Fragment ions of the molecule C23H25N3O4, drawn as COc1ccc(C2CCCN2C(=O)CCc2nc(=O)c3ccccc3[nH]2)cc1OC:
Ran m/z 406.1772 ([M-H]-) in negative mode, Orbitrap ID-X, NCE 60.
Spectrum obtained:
abundant (> 30 %)	171.056
less abundant (5–30 %)	175.063 176.022 199.051
low abundance (≤ 5 %)	116.038 144.032 176.071 190.087
